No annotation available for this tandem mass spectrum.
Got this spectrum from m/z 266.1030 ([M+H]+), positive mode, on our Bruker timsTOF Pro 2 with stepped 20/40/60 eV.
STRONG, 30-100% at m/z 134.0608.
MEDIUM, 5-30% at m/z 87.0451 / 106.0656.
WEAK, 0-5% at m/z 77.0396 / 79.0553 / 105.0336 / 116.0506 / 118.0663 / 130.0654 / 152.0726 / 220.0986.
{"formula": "C13H15NO5", "smiles": "O=C(O)Cc1ccccc1NC(=O)C1COCCO1"}
